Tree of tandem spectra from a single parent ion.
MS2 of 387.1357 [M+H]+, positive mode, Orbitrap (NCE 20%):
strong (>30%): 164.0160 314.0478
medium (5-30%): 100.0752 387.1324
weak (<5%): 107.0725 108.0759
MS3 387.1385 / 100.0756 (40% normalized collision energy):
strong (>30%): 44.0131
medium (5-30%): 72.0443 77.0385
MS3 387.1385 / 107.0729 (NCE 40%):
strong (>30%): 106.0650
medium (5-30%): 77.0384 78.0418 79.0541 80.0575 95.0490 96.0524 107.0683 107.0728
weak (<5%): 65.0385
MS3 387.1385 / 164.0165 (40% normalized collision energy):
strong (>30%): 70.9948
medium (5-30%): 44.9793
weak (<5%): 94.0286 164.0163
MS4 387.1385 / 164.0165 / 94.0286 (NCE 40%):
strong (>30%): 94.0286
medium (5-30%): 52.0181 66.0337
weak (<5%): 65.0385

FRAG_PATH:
C20H23N2O4S+, minus C15H13NO3S gives C5H10NO+
C20H23N2O4S+, minus C12H17NO3 gives C8H6NOS+
Formula	C20H22N2O4S
Smiles	o1cccc1-c1nc(COc2ccc(C(=O)N(CC)CC)cc2OC)cs1
